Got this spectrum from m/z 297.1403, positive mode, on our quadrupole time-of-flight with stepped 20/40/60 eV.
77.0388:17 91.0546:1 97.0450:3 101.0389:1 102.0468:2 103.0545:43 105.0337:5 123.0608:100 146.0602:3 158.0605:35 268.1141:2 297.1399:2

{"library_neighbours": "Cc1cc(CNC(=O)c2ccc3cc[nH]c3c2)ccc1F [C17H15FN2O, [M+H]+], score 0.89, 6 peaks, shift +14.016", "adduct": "[M+H]+", "neutral_mass": "296.1325", "candidate_formulas": "C10H19ClF2N6 (+0.8 ppm), C18H17FN2O (+1.8 ppm), C10H24N4O2S2 (-3.5 ppm), C13H23F2O3P (-7.6 ppm), C12H22ClFN2O3 (+9.2 ppm); 28 CHNOPSFCl formulas within 10 ppm", "formula": "C18H17FN2O", "fragments": "158.0605 C10H8NO+, 146.0602 C9H8NO+, 123.0608 C8H8F+, 103.0545 C8H7+, 77.0388 C6H5+", "diagnostic_ions": "77.0388 = phenyl", "smiles": "C(NCc1ccc(F)c(C)c1)c1ncc(-c2ccccc2)o1"}
